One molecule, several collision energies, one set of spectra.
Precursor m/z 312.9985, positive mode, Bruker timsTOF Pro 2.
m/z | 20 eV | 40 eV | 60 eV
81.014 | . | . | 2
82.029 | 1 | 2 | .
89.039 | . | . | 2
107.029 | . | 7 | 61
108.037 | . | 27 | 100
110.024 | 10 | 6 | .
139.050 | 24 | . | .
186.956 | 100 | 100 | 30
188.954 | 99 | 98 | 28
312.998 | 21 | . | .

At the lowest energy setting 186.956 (C7H5BrF+) is the base peak; at the highest, 108.037 (C7H5F+) is.
ADDUCT	[M+H]+
FRAGMENTS	186.956 C7H5BrF+; 139.050 C6H7N2O2+; 108.037 C7H5F+; 107.029 C7H4F+
FORMULA	C12H10BrFN2O2
SMILES	Cc1cc(C(=O)NCc2cc(Br)ccc2F)on1
